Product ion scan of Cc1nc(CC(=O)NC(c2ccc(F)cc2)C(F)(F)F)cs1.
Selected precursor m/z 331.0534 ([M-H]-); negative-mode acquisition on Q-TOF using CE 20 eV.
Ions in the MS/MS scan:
Small peaks (<5%):
290.0338,218.0242,230.0087
Mid-size peaks (5-30%):
271.0349,198.0176,311.0473
Big peaks (>30%):
291.0411,243.0398,331.0536,202.0140
CCS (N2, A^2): 171.7
